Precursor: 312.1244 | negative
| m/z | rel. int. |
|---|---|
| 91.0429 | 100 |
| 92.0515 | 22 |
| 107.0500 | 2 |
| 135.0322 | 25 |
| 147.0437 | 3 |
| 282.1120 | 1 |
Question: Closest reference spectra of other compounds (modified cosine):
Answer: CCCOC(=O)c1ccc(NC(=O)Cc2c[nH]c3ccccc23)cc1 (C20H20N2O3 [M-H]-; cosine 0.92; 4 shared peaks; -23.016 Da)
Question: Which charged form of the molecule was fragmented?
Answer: [M-H]-
Question: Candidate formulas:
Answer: C18H19NO4 (+0.9 ppm), C13H22F3NO2S (-2.1 ppm), C9H18F3N7S (+6.5 ppm), C16H16FN5O (-7.1 ppm), C11H24FN3O2S2 (+7.3 ppm); 37 CHNOPSFCl formulas within 10 ppm
Question: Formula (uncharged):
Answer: C18H19NO4
Question: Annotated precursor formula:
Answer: C18H18NO4-
Question: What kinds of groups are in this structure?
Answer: ester; imide; benzene ring
Question: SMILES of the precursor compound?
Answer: CCOC(=O)c1ccc(N2C(=O)C3CC=C(C)CC3C2=O)cc1
Question: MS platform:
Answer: Bruker timsTOF Pro 2
Question: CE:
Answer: 60 eV
Question: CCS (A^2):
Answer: 180.8
